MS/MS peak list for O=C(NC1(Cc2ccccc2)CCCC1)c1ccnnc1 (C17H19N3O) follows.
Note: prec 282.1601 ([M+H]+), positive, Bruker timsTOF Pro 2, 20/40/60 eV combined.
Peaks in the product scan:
(79.0297, 0.05)[C4H3N2+] (81.0453, 0.22)[C4H5N2+] (84.0815, 0.02)[C5H10N+] (96.0560, 0.03)[C4H6N3+] (107.0245, 0.08)[C5H3N2O+] (124.0512, 1.00)[C5H6N3O+] (215.0826, 0.03) (282.1611, 0.81)[C17H20N3O+]
